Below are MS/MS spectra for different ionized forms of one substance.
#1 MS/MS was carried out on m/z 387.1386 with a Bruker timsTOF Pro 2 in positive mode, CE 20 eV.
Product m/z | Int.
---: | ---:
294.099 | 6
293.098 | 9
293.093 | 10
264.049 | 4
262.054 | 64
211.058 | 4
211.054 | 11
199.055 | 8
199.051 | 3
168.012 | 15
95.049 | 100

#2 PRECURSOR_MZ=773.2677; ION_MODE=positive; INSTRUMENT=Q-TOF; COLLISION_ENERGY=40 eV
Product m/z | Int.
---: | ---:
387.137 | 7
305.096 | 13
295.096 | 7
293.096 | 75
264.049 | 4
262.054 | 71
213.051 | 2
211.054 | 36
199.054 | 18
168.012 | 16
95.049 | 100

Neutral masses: 386.1313 from 387.1386 as [M+H]+, 386.1302 from 773.2677 as [2M+H]+.
{"formula": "C20H22N2O4S", "fragments": "from the [M+H]+ precursor, 262.054 C13H12NO3S+; 211.054 C9H11N2O2S+; 168.012 C7H6NO2S+; 95.049 C6H7O+", "smiles": "Cc1ccc(CN(C)C(=O)c2ccc(C(=O)N(C)Cc3ccc(C)o3)s2)o1"}
